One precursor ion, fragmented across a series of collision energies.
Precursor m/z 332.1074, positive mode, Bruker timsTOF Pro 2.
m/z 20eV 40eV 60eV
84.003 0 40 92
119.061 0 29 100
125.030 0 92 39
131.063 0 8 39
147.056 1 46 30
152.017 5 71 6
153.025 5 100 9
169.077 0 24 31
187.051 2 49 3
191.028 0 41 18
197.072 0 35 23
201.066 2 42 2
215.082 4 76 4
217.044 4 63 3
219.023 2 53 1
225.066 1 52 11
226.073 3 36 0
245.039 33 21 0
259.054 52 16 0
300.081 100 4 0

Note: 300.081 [C15H14N3O2S+] is the top peak at low CE, replaced by 119.061 [C7H7N2+] once the energy is high.
adduct: [M+H]+
fragments: 300.081 C15H14N3O2S+, 259.054 C13H11N2O2S+, 219.023 C10H7N2O2S+, 217.044 C11H9N2OS+, 191.028 C9H7N2OS+, 153.025 C7H7NOS+, 152.017 C7H6NOS+, 147.056 C8H7N2O+
formula: C16H17N3O3S
name: 4-[2-(1-methoxyethyl)-4-methyl-1,3-thiazole-5-carbonyl]-1,2,3,4-tetrahydroquinoxalin-2-one
smiles: N1(C(=O)c2sc(C(C)OC)nc2C)CC(=O)Nc2ccccc21
